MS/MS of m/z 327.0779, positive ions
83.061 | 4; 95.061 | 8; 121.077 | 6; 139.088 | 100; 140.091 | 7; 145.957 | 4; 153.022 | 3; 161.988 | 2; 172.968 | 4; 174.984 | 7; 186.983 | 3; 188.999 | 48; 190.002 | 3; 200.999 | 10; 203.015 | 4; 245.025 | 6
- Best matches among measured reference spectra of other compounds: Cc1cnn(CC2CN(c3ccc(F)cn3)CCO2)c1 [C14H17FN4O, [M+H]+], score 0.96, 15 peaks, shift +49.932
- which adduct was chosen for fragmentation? [M+H]+
- Write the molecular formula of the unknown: C14H16Cl2N4O
- Loss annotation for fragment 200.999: C6H10N2O
- Groups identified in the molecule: pyridine; morpholine; pyrazole; aryl chloride
- Inferred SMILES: Cc1cnn(CC2CN(c3ncc(Cl)cc3Cl)CCO2)c1
- Instrument: Bruker timsTOF Pro 2
- Which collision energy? 40 eV
- Collision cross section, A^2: 169.1
